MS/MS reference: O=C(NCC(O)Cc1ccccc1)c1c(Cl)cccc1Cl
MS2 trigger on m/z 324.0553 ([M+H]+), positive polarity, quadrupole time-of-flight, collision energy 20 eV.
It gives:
over 30% at m/z 117.070; 172.956; 306.046.
5 to 30% at m/z 189.982; 201.982.
up to 5% at m/z 91.055; 115.054; 324.056.
CCS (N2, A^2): 170.1
